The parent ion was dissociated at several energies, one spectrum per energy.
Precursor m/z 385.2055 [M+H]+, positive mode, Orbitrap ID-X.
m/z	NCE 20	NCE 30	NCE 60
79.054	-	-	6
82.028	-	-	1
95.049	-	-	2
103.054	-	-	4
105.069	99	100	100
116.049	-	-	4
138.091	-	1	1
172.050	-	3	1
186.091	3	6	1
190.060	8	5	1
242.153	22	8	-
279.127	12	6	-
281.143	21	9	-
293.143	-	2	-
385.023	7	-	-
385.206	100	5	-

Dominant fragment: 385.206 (C21H29N4OS+) at low energy, 105.069 (C8H9+) at high energy.
- Formula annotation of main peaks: 281.143 C13H21N4OS+, 279.127 C13H19N4OS+, 105.069 C8H9+
- Which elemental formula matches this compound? C21H28N4OS
- Connectivity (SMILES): Cc1ccc(CN(Cc2cc(=O)n3nc(C(C)C)sc3n2)CC(C)C)cc1
